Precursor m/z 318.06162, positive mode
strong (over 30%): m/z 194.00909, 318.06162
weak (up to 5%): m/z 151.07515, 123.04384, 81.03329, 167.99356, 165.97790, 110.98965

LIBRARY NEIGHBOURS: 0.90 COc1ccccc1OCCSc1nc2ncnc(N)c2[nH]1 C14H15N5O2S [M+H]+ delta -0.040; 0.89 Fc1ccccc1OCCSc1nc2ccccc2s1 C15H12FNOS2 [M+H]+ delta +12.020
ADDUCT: [M+H]+
CANDIDATE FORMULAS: C16H15NO2S2 (-0.2 ppm), C15H11NO7 (+2.5 ppm), C10H13Cl2N7O (-4.8 ppm); 35 CHNOPSFCl formulas within 5 ppm
FORMULA: C16H15NO2S2
PRECURSOR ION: C16H16NO2S2+
FRAGMENTS: 194.00909 C9H8NS2+; 151.07515 C9H11O2+
SMILES: COc1ccc(OCCSc2nc3ccccc3s2)cc1
INSTRUMENT: Orbitrap ID-X
COLLISION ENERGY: NCE 20
